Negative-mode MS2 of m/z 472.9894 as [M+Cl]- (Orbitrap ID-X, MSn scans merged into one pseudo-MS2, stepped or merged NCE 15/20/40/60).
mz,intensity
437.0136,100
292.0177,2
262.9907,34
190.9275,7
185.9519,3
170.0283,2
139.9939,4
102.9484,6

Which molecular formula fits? C19H16Cl2N2O4S. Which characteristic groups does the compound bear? amide; sulfonamide; benzene ring; furan; aryl chloride. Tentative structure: C(=O)(Nc1cc(Cl)ccc1Cl)c1ccc(S(=O)(=O)N(C)Cc2ccco2)cc1.
